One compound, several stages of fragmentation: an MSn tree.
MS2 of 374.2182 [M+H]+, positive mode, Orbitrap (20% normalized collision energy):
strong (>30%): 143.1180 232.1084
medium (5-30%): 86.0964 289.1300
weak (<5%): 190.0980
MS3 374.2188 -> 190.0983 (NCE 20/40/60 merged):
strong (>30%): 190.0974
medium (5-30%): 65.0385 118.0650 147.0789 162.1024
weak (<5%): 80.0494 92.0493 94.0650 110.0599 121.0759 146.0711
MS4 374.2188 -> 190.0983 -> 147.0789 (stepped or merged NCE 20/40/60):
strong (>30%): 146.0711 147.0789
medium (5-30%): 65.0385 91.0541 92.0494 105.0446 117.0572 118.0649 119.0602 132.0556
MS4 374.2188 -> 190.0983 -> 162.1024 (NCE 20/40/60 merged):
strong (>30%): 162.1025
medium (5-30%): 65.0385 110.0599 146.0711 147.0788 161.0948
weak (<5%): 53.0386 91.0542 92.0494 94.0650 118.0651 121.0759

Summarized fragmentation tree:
C19H28N5O3+ -(C9H16N2O2)-> C10H12N3O+ -(C2H3O)-> C8H9N3+
C19H28N5O3+ -(C9H16N2O2)-> C10H12N3O+ -(CO)-> C9H12N3+
{"formula": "C19H27N5O3", "smiles": "c12c(C)nn(C)c1[nH]c(=O)c(CCC(=O)NCC(=O)N1CCCCC1)c2C"}
